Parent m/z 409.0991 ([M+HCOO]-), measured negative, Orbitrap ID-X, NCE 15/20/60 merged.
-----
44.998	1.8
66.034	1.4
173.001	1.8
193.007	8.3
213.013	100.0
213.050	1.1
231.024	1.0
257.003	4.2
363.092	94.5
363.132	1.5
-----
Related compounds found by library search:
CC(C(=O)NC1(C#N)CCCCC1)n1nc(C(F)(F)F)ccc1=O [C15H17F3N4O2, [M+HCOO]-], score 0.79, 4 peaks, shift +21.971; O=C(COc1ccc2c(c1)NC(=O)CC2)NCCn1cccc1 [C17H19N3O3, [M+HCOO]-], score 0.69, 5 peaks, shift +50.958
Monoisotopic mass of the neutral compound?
364.1010
Candidate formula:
C16H14F6N2O
How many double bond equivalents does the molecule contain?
8
Q: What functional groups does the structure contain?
amide; benzene ring; trifluoromethyl
What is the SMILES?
O=C(NCCCn1cccc1)c1cc(C(F)(F)F)cc(C(F)(F)F)c1
